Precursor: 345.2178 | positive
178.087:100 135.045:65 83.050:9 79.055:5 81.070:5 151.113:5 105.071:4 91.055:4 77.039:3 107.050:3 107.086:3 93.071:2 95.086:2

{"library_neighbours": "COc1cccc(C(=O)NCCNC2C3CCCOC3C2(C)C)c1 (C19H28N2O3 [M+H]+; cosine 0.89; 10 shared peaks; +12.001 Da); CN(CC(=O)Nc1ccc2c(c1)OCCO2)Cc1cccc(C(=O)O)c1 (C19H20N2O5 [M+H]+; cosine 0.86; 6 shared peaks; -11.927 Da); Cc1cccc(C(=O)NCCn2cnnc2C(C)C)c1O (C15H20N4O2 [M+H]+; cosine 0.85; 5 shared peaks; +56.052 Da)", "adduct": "[M+H]+", "candidate_formulas": "C11H30FN6O3P (+1.2 ppm), C20H28N2O3 (+1.5 ppm), C10H29FN8O2S (-3.8 ppm); 27 CHNOPSFCl formulas within 10 ppm", "formula": "C20H28N2O3", "fragments": "178.087 C10H12NO2+, 135.045 C8H7O2+, 83.050 C5H7O+, 81.070 C6H9+, 79.055 C6H7+", "diagnostic_ions": "135.045 = methylenedioxybenzyl or methoxybenzoyl, 77.039 = phenyl", "smiles": "COc1ccc(C(=O)NCCNC2C3CCOC3C23CCCC3)cc1", "instrument": "Bruker timsTOF Pro 2", "collision_energy": "40 eV", "ccs": "188.9"}
